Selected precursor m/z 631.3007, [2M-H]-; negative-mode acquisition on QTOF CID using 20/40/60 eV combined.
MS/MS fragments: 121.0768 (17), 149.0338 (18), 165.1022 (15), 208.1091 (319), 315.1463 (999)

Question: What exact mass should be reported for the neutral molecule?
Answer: 316.1535
Question: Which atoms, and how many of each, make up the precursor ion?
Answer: C32H39N8O6-
Question: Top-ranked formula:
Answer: C16H20N4O3
Question: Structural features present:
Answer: amide, pyridine, pyrazole
Question: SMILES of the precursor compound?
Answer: CC1Cc2c(nn(C)c2C(=O)NCc2ccc(O)nc2)C(C)O1
